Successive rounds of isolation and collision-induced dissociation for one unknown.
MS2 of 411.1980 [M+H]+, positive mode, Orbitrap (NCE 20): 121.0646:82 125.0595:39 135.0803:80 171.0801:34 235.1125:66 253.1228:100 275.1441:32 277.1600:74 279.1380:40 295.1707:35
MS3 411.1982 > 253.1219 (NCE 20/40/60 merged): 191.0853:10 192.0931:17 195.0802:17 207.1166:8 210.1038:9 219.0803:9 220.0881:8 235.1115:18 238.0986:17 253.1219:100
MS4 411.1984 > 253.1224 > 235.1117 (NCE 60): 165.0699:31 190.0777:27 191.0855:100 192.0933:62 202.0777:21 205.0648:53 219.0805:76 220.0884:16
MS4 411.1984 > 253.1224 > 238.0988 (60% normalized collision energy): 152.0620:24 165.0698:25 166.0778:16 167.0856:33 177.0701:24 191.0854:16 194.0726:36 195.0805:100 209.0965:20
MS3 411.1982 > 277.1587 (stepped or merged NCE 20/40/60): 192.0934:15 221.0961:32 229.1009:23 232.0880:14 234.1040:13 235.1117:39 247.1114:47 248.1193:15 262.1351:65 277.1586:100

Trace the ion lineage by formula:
C22H29F2O5+ -(C5H12F2O3)-> C17H17O2+ -(H2O)-> C17H15O+
C22H29F2O5+ -(C5H12F2O3)-> C17H17O2+ -(CH3)-> C16H14O2+
What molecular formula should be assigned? C22H28F2O5. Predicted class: Lipids and lipid-like molecules > Steroids and steroid derivatives > Hydroxysteroids. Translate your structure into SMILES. CC1CC2C3CC(F)C4=CC(=O)C=CC4(C)C3(F)C(O)CC2(C)C1(O)C(=O)CO.
